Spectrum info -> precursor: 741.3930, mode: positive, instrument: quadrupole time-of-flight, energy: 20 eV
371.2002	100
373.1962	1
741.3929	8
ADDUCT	[2M+H]+
FORMULA	C18H30N2O4S
